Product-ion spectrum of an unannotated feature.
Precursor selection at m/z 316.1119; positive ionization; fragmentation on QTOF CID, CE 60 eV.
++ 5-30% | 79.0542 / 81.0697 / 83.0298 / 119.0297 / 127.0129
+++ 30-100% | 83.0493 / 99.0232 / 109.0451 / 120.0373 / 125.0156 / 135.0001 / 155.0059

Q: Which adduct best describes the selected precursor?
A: [M+H]+
Q: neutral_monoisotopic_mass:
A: 315.1037
Q: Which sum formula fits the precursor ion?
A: C15H20ClFNO3+
Q: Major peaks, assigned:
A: 155.0059 C8H5ClF+, 135.0001 C8H4Cl+, 125.0156 C7H6Cl+, 120.0373 C8H5F+, 119.0297 C8H4F+, 109.0451 C7H6F+, 83.0493 C5H7O+, 79.0542 C6H7+
Q: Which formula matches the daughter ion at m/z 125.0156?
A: C7H6Cl+
Q: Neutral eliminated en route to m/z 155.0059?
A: C7H15NO3
Q: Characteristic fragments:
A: 125.0156 = chlorobenzyl, 109.0451 = fluorobenzyl
Q: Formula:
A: C15H19ClFNO3
Q: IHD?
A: 6
Q: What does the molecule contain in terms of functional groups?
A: amide; alcohol; benzene ring; aryl fluoride; aryl chloride
Q: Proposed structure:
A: O=C(CCC1CCOC1)NC(CO)c1ccc(Cl)c(F)c1
